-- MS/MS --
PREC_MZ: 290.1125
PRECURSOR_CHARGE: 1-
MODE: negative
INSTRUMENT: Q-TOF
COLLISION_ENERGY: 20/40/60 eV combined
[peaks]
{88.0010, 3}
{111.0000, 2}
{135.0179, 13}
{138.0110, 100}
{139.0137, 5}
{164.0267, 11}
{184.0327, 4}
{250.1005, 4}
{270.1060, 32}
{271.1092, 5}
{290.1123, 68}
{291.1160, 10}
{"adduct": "[M-H]-", "formula": "C12H16F3N3O2", "fragments": "270.1060 C12H14F2N3O2-; 250.1005 C12H13FN3O2-; 184.0327 C7H4F2N3O-; 164.0267 C7H3FN3O-; 138.0110 C5HFN3O-; 135.0179 C4H2F3N2-", "neutral_losses": "FH (hydrogen fluoride) to 270.1060", "smiles": "CC(C)OC1CC(NC(=O)c2nc[nH]c2C(F)(F)F)C1"}
